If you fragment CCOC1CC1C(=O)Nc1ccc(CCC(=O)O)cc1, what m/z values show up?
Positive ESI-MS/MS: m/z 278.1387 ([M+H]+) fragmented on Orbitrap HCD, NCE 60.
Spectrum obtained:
abundant, >30%: 143.073 [C10H9N+]; 144.081 [C10H10N+]; 85.028 [C4H5O2+]; 106.065 [C7H8N+]; 172.076 [C11H10NO+] | less abundant, 5-30%: 130.065 [C9H8N+]; 57.033 [C3H5O+] | low abundance, <5%: 117.070 [C9H9+]; 103.054 [C8H7+]; 107.049; 145.065 [C10H9O+]; 91.054 [C7H7+]; 118.065 [C8H8N+]; 115.054 [C9H7+]
